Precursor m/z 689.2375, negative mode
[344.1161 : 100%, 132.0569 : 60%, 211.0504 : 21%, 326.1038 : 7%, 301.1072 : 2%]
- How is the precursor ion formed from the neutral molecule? [2M-H]-
- MolecularFormula: C19H15N5O2
- Product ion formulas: 344.1161 C19H14N5O2-; 326.1038 C19H12N5O-; 211.0504 C12H7N2O2-; 132.0569 C7H6N3-
- SMILES: Cc1nnc2ccc(C(=O)Nc3cccc(Oc4ccncc4)c3)cn12
- Which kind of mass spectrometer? Bruker timsTOF Pro 2
- CE: 60 eV
- CCS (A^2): 253.3
